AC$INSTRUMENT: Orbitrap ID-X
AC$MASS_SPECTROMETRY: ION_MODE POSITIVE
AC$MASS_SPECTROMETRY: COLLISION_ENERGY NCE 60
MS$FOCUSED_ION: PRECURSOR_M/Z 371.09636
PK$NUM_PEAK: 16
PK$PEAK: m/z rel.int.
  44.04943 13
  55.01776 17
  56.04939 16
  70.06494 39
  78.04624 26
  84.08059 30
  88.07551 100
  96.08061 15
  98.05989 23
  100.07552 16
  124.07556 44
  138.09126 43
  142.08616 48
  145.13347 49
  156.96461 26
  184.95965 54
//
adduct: [M+H]+
neutral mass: 370.0892
precursor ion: C16H24BrN2O3+
fragments: 184.95965 C7H6BrO+; 145.13347 C7H17N2O+; 142.08616 C7H12NO2+; 138.09126 C8H12NO+; 124.07556 C7H10NO+; 88.07551 C4H10NO+; 84.08059 C5H10N+; 70.06494 C4H8N+
formula: C16H23BrN2O3
rdbe: 6
groups: amide; alcohol; tertiary amine; benzene ring; piperazine; aryl bromide
smiles: CC1CN(C(=O)CCOc2ccccc2Br)CCN1CCO
